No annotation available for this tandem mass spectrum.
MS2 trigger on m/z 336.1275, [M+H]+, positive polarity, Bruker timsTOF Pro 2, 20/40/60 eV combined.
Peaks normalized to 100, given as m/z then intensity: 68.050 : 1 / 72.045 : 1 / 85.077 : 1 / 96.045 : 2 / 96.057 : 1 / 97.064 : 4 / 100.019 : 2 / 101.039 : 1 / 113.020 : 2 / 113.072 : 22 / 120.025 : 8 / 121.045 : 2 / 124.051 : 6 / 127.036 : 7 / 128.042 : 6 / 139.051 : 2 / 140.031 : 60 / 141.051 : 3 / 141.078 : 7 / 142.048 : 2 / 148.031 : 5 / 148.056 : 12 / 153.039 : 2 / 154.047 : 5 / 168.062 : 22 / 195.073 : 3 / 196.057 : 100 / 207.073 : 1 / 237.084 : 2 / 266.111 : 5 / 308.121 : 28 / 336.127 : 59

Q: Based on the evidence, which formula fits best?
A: C15H15F2N5O2
Q: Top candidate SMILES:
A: Cn1nncc1CC(=O)NC1CC(=O)N(c2c(F)cccc2F)C1
